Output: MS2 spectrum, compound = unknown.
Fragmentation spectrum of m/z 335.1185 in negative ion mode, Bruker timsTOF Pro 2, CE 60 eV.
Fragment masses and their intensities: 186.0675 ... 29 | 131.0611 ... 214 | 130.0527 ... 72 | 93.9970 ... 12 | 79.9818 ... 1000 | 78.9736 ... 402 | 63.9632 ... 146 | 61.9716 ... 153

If [M-H]- is correct, the neutral compound is 335.1185 + 1.0073 = 336.1258 Da.
Neutral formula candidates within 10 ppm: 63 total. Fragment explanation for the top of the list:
C15H20N4O3S +0.5 ppm, 100%
C12H21FN4O4S -2.9 ppm, 99%
C9H21N8O2PS +3.6 ppm, 100%
C13H25N2O4PS -4.4 ppm, 100%
Equal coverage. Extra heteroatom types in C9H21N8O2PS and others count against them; C15H20N4O3S stands (+0.5 ppm, RDBE 8).
Identify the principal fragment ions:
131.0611 C8H7N2-, loss of C7H12N2O3S
79.9818 H2NO2S-, loss of C15H17N3O
78.9736 HNO2S-, loss of C15H18N3O
63.9632 O2S-, loss of C15H19N4O
61.9716 NOS-, loss of C15H19N3O2
Fragment-to-structure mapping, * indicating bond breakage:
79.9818 *S(N)(=O)=O
78.9736 *S(N)(=O)=O
Final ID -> Cc1ccc(-c2noc(N3CCC(CS(N)(=O)=O)CC3)n2)cc1 | C15H20N4O3S
